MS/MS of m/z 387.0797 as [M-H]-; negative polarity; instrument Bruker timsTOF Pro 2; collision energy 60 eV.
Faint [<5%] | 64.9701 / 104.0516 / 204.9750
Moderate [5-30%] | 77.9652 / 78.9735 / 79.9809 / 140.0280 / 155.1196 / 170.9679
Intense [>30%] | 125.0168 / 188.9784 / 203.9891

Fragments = 203.9891 C7H7ClNO2S-, 188.9784 C7H6ClO2S-, 170.9679 C7H4ClOS-, 155.1196 C8H15N2O-, 125.0168 C7H6Cl-, 79.9809 H2NO2S-, 78.9735 HNO2S-, 77.9652 NO2S-
Formula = C16H21ClN2O5S
Groups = carboxylic acid, amide, sulfonamide, benzene ring, aryl chloride
Name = 3-{[4-(carbamoylmethyl)azepan-1-yl]sulfonyl}-5-chloro-4-methylbenzoic acid
Smiles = Cc1c(Cl)cc(C(=O)O)cc1S(=O)(=O)N1CCCC(CC(N)=O)CC1
